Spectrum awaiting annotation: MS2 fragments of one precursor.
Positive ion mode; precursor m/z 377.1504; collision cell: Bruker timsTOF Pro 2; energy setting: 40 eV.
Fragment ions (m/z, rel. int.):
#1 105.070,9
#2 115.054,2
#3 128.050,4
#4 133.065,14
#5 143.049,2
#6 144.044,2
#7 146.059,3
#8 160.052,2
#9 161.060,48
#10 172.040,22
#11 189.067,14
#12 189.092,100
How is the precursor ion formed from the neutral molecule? [M+H]+. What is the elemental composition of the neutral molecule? C22H20N2O4. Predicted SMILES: CCOc1cccc2cc(C(C)NC(=O)c3c[nH]c(=O)c4ccccc34)oc12.
